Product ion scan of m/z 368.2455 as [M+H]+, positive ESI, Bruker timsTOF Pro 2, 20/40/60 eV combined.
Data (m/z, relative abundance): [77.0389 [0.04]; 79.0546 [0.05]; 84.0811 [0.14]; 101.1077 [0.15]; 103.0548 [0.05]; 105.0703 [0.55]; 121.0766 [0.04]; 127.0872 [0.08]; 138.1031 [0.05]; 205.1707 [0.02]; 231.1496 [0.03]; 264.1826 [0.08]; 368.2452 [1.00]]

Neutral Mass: 367.2372
Precursor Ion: C21H30N5O+
Diagnostic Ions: 84.0811 = tetrahydropyridinium (piperidine type); 77.0389 = phenyl
Formula: C21H29N5O
Groups: tertiary amine; urea; benzene ring; piperidine; pyrazole
Smiles: CC(c1ccccc1)N1CCC(NC(=O)NC2CCc3[nH]ncc3C2)CC1
